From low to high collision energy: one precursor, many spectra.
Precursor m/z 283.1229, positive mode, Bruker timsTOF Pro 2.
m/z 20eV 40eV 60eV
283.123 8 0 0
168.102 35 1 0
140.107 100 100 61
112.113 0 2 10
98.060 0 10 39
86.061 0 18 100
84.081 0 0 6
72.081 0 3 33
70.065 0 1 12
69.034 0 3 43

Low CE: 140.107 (C8H14NO+) most intense. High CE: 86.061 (C4H8NO+) most intense.
- Adduct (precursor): [M+H]+
- Formula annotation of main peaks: 168.102 C9H14NO2+, 140.107 C8H14NO+, 98.060 C5H8NO+, 86.061 C4H8NO+, 72.081 C4H10N+, 70.065 C4H8N+, 69.034 C4H5O+
- Empirical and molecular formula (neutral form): C12H18N4O2S
- Which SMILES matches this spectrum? Cc1nsc(NC(=O)C(C(C)C)N2CCCC2=O)n1
